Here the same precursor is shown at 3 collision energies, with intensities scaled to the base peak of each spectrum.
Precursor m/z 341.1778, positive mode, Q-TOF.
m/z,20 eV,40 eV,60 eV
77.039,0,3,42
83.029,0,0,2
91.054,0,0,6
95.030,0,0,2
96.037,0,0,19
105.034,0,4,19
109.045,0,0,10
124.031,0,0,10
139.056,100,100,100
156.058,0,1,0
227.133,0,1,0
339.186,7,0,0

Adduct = [M+H]+
Formula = C19H21FN4O
Smiles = COc1ccc(CNC2CCN(c3ccc(C#N)cn3)CC2)cc1F
